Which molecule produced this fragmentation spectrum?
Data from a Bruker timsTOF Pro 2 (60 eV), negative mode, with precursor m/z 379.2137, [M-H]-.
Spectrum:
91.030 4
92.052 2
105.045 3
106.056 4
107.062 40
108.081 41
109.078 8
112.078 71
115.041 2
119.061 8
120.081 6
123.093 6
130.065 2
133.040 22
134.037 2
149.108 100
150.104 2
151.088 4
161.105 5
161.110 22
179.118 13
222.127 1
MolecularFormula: C22H28N4O2. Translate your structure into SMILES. CCN(Cc1ccc2[nH]ccc2c1)C(=O)C1CCOC1c1cnn(C(C)C)c1.
